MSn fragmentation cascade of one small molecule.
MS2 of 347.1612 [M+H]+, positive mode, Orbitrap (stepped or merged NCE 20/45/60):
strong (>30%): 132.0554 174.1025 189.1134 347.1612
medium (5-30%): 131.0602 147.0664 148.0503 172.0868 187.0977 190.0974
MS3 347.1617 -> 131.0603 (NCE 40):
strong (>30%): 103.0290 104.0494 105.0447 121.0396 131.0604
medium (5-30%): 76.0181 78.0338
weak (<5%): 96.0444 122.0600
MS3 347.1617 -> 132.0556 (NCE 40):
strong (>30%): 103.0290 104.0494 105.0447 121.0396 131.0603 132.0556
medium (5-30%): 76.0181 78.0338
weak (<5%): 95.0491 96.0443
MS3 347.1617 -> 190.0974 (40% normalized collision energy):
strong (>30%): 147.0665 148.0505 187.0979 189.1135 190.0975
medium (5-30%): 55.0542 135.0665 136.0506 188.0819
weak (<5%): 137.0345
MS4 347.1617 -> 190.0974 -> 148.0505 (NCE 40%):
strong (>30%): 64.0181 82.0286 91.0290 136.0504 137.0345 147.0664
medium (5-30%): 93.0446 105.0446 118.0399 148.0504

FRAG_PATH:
C19H19N6O+ -(C11H12N4O)-> C8H7N2+
C19H19N6O+ -(C12H13N3O)-> C7H6N3+
Proposed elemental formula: C19H18N6O. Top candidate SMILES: c1cnc2[nH]cc(Cc3nc(-c4ccnc(N5CCCC5)c4)no3)c2c1.
